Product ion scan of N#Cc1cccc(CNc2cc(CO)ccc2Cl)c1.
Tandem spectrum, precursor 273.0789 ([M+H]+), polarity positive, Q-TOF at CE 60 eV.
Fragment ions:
> 30 %: [89.0389, 116.0501]
5–30 %: [77.0387, 90.0341, 93.0577, 94.0651, 104.0502, 140.0273]
CCS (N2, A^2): 164.4
